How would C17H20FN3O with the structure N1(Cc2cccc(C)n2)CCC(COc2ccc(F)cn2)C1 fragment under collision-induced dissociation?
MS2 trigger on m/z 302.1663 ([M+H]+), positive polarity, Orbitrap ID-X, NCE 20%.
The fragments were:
dominant (> 30 %) | 302.166
intermediate (5–30 %) | 189.138
minor (≤ 5 %) | 135.092
